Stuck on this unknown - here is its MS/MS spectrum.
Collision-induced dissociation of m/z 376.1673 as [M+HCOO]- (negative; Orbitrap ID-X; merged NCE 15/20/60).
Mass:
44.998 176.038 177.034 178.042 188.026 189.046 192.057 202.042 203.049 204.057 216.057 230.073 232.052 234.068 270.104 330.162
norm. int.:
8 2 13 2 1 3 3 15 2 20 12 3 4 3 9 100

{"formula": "C18H22FN3O2", "smiles": "COc1ccc2c(NC3CCOC4(CCCC4)C3)ncnc2c1F"}
